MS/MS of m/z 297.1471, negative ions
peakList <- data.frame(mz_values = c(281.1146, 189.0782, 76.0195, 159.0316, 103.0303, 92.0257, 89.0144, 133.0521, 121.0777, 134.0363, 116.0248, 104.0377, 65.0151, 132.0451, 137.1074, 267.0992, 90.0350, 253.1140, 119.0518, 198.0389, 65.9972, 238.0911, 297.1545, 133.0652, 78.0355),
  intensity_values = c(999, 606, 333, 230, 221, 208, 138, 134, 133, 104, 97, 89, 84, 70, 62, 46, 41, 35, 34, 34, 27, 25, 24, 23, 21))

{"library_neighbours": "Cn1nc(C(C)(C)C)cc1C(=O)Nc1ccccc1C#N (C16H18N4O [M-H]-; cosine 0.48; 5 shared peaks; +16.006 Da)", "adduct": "[M-H]-", "formula": "C15H18N6O", "name": "3-tert-butyl-1-methyl-N-{pyrazolo[1,5-a]pyrimidin-7-yl}-1H-pyrazole-5-carboxamide", "smiles": "Cn1nc(C(C)(C)C)cc1C(=O)Nc1ccnc2ccnn12", "instrument": "Bruker timsTOF Pro 2", "collision_energy": "60 eV", "ccs": "177.0"}
